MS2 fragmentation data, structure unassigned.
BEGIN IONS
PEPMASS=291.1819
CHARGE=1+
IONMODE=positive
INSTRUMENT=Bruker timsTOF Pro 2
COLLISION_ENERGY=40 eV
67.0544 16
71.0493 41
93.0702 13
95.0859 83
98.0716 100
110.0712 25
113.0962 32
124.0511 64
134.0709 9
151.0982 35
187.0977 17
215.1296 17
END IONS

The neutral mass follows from [M+H]+ as 291.1819 - 1.0073 = 290.1746 Da.
Within 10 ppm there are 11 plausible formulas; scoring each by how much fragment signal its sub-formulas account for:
C8H22N10S -1.2 ppm, 91%
C15H22N4O2 +1.2 ppm, 100%
C13H27N2O3P -4.5 ppm, 98%
C14H27ClN2O2 -5.1 ppm, 95%
C8H19FN10O +6.5 ppm, 98%
Most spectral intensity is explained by C15H22N4O2; it sits at +1.2 ppm with RDBE 7.
The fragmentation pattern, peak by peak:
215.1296 C12H15N4+, loss of C3H8O2
187.0977 C10H11N4+, loss of C5H12O2
151.0982 C7H11N4+, loss of C8H12O2
124.0511 C5H6N3O+, loss of C10H17NO
113.0962 C7H13O+, loss of C8H10N4O
110.0712 C5H8N3+, loss of C10H15NO2
98.0716 C4H8N3+, loss of C11H15NO2
95.0859 C7H11+, loss of C8H12N4O2
71.0493 C4H7O+, loss of C11H16N4O
Bond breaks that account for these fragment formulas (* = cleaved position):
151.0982 *Nc1cc(C)n(CCC#N)n1
124.0511 *C(=O)Nc1cc(C)n(*)n1
113.0962 *C1CCCOC1CC
110.0712 *Cn1nc(N*)cc1C
Identity: N-[1-(2-cyanoethyl)-5-methyl-1H-pyrazol-3-yl]-2-ethyloxane-3-carboxamide, C15H22N4O2, structure CCC1OCCCC1C(=O)Nc1cc(C)n(CCC#N)n1.
